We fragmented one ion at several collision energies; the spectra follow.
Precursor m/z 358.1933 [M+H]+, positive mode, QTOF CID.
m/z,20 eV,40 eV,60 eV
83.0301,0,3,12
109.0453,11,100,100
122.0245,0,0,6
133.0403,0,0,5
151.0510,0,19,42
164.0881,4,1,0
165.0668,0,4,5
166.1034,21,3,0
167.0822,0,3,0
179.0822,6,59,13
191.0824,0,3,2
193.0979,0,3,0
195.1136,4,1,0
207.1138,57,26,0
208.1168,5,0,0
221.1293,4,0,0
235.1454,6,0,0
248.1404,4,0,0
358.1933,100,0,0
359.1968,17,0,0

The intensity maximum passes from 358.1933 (C20H25FN3O2+) at low energy to 109.0453 (C7H6F+) at high energy.
fragments: 207.1138 C11H15N2O2+, 179.0822 C9H11N2O2+, 166.1034 C10H13FN+, 151.0510 C7H7N2O2+, 109.0453 C7H6F+
formula: C20H24FN3O2
smiles: CCOC(=O)c1ccc(N2CCCN(Cc3ccc(F)cc3)CC2)nc1
name: ethyl 6-{4-[(4-fluorophenyl)methyl]-1,4-diazepan-1-yl}pyridine-3-carboxylate
